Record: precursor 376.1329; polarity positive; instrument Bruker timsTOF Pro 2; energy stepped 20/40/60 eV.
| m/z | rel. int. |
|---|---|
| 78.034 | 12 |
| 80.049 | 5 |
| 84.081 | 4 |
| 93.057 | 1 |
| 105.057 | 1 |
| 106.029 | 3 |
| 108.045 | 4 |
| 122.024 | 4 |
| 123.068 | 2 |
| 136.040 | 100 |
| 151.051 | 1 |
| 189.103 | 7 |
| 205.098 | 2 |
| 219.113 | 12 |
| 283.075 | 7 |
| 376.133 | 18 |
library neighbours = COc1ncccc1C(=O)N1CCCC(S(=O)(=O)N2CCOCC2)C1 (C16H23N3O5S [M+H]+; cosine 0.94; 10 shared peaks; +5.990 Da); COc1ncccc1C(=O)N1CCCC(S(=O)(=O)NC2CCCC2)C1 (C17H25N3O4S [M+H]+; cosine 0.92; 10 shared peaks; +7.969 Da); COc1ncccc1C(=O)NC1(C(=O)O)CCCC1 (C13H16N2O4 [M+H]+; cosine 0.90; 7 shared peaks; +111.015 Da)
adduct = [M+H]+
formula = C18H21N3O4S
fragments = 219.113 C12H15N2O2+, 136.040 C7H6NO2+, 78.034 C5H4N+
smiles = COc1ncccc1C(=O)N1CCCC(S(=O)(=O)Nc2ccccc2)C1
name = 1-(2-methoxypyridine-3-carbonyl)-N-phenylpiperidine-3-sulfonamide
